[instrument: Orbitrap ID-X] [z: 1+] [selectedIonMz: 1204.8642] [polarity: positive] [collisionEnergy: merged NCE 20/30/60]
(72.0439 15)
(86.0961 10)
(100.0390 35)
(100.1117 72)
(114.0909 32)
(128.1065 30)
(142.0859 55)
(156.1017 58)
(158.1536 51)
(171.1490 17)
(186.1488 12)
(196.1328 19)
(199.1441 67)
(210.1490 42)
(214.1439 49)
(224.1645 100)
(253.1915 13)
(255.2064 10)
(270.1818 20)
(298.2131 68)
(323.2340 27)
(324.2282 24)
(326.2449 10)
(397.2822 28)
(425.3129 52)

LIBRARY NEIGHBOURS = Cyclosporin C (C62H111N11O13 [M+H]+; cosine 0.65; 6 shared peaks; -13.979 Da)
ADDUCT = [M+H]+
FORMULA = C62H113N11O12
PRECURSOR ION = C62H114N11O12+
FRAGMENTS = 86.0961 C5H12N+
DIAGNOSTIC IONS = 86.0961 = leucine/isoleucine immonium
CLASS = Peptidomimetics
NAME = Dihydrocyclosporin A
SMILES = CCCCC(C)C(O)C1C(=O)NC(CC)C(=O)N(C)CC(=O)N(C)C(CC(C)C)C(=O)NC(C(C)C)C(=O)N(C)C(CC(C)C)C(=O)NC(C)C(=O)NC(C)C(=O)N(C)C(CC(C)C)C(=O)N(C)C(CC(C)C)C(=O)N(C)C(C(C)C)C(=O)N1C
